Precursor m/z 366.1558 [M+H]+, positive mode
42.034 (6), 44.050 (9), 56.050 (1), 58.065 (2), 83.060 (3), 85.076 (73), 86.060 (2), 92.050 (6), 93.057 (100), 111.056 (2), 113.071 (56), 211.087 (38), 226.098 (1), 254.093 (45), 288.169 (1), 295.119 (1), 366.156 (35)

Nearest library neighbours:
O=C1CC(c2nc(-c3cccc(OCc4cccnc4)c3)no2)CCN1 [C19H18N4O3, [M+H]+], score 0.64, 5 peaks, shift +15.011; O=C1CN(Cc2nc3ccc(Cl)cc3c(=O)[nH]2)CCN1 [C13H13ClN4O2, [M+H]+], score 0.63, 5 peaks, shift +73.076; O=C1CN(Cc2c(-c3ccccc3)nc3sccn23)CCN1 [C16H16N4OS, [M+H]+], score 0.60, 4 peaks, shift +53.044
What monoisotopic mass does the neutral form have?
365.1488
Give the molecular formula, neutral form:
C19H19N5O3
Assign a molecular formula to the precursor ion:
C19H20N5O3+
Can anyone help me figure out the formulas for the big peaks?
254.093 C14H12N3O2+, 113.071 C5H9N2O+, 93.057 C6H7N+, 85.076 C4H9N2+, 44.050 C2H6N+
Inferred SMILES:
CN1CC(c2nc(-c3cccc(OCc4cccnc4)c3)no2)NCC1=O
Instrument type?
Orbitrap ID-X
Collision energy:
merged NCE 20/30/60
